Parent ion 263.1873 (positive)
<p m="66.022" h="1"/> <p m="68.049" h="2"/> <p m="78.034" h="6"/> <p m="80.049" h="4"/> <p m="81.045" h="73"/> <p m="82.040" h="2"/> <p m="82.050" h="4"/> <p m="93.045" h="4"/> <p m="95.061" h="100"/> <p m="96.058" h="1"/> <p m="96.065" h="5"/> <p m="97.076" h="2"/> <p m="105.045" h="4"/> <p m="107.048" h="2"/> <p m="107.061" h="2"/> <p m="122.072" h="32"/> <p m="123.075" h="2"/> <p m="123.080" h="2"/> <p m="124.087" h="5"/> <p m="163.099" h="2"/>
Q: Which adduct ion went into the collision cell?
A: [M+H]+
Q: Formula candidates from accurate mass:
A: C11H23FN4O2 (-1.8 ppm), C14H22N4O (+2.5 ppm), C12H27N2O2P (-3.8 ppm), C14H30S2 (+4.3 ppm), C13H26O5 (+7.6 ppm); 7 CHNOPSFCl formulas within 10 ppm
Q: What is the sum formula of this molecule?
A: C14H22N4O
Q: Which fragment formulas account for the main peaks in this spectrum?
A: 122.072 C6H8N3+; 95.061 C5H7N2+; 78.034 C5H4N+
Q: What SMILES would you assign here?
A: CNc1nc(C)cc(C(=O)N(C)C(C)C2(C)CC2)n1
Q: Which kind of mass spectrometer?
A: Bruker timsTOF Pro 2
Q: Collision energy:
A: 60 eV
Q: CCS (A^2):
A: 170.4
